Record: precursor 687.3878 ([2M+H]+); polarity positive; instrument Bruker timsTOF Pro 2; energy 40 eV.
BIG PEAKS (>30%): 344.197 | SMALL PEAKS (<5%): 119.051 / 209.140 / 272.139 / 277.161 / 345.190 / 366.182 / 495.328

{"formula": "C19H25N3O3", "fragments": "344.197 C19H26N3O3+, 272.139 C15H18N3O2+", "rdbe": "9", "smiles": "COCC1CN(C(=O)c2cccc(Cn3ccnc3)c2)CC(C)(C)O1"}
